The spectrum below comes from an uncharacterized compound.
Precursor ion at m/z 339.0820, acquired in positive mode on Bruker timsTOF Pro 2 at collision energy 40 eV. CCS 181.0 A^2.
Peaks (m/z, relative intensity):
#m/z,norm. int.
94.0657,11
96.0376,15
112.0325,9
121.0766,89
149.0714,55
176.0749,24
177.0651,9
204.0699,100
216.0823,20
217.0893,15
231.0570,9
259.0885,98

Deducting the [M+H]+ adduct from the precursor gives 339.0820 - 1.0073 = 338.0747 Da.
112 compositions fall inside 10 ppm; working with C15H15FN2O4S (+3.2 ppm; RDBE 9).
Fragment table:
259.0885 C14H12FN2O2+, loss of CH4O2S
231.0570 C12H8FN2O2+, loss of C3H8O2S
149.0714 C8H9N2O+, loss of C7H7FO3S
121.0766 C7H9N2+, loss of C8H7FO4S
112.0325 C6H5FO+, loss of C9H11N2O3S
96.0376 C6H5F+, loss of C9H11N2O4S
Cleaved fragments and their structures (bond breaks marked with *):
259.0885 *C(C)C(=O)Nc1ccc(Oc2ccc(F)cc2)nc1
231.0570 *C(=O)Nc1ccc(Oc2ccc(F)cc2)nc1
149.0714 *c1ccc(NC(=O)C(*)C)cn1
112.0325 *Oc1ccc(F)cc1
So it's CC(C(=O)Nc1ccc(Oc2ccc(F)cc2)nc1)S(C)(=O)=O, which fits C15H15FN2O4S.
